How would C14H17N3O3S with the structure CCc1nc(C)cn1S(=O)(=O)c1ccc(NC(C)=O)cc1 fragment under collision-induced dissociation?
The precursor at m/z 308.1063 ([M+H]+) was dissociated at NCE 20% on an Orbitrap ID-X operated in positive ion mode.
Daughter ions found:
108.044=3 / 111.092=100 C6H11N2+ / 134.060=7 C8H8NO+ / 150.055=2 / 162.066=3 / 198.022=41 C8H8NO3S+ / 308.106=40 C14H18N3O3S+
